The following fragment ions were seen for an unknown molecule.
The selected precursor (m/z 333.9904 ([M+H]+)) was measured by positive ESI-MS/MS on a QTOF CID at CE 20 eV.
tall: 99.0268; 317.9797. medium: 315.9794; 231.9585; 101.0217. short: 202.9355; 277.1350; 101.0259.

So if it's [M+H]+, the molecule itself is 333.9904 - 1.0073 = 332.9831 Da.
Elemental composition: C12H13BrFNO2S, -1.0 ppm, RDBE 6.
Interpretation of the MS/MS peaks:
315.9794 C12H12BrFNOS+, loss of water (H2O)
99.0268 C5H7S+, loss of C7H7BrFNO2
Top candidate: 5-bromo-2-fluoro-N-[(3-hydroxythiolan-3-yl)methyl]benzamide, C12H13BrFNO2S, SMILES c1c(Br)ccc(F)c1C(=O)NCC1(O)CCSC1
